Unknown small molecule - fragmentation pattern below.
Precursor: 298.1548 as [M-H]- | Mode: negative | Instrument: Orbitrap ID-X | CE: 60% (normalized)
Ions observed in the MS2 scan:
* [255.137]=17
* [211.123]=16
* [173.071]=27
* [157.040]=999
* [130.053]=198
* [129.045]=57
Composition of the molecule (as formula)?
C17H21N3O2
SMILES:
Cc1ncc(-c2ccc(NC(=O)CCC3CCNC3)cc2)o1
